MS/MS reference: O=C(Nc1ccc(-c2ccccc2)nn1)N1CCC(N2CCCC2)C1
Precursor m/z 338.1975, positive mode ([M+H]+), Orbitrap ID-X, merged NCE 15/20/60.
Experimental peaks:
DOMINANT (over 30%): 141.139
INTERMEDIATE (5 to 30%): 70.065,113.107,155.061,198.066
MINOR (up to 5%): 72.081,95.049,96.081
